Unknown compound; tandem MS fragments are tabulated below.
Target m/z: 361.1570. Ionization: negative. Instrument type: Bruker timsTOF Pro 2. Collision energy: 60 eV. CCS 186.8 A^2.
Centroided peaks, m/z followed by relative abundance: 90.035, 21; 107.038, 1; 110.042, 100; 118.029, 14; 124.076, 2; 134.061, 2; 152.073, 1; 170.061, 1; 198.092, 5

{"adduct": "[M-H]-", "formula": "C19H23FN2O4", "groups": "carboxylic acid; amide; benzene ring; pyrrolidine; aryl fluoride", "smiles": "O=C(O)c1ccc(F)c(NC(=O)C2CCCCC2C(=O)N2CCCC2)c1"}
